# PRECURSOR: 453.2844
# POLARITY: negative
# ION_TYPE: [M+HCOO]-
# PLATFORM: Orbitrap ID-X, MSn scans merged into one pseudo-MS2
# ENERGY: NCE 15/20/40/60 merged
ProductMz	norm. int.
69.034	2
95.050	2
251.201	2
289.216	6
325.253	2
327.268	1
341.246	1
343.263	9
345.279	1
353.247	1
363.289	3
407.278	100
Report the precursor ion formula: C25H41O7-. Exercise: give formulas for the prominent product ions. 407.278 C24H39O5-; 343.263 C23H35O2-; 289.216 C19H29O2-. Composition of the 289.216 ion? C19H29O2-. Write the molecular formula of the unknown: C24H40O5. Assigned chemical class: Steroids and steroid derivatives / Bile acids, alcohols and derivatives. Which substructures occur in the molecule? carboxylic acid; alcohol; steroid-type tetracycle. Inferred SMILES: CC(CCC(=O)O)C1CCC2C3C(O)CC4CC(O)CCC4(C)C3CC(O)C12C.
